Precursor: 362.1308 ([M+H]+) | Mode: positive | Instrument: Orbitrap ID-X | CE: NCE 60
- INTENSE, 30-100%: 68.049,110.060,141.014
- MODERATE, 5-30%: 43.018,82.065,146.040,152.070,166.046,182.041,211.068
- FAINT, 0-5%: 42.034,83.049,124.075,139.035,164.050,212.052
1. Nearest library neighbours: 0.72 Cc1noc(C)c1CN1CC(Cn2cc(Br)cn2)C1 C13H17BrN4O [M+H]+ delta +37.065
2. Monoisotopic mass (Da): 361.1238
3. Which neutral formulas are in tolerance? C15H22Cl2FN5 (-0.3 ppm), C18H17F2N3O3 (-0.8 ppm), C11H14F3N9O2 (+3.5 ppm), C11H24ClN3O8 (-4.6 ppm); 46 CHNOPSFCl formulas within 5 ppm
4. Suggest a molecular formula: C18H17F2N3O3
5. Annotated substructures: amide; benzene ring; aryl fluoride
6. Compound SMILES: Cc1noc(C)c1CCC(=O)NCc1cc(-c2ccc(F)cc2F)on1
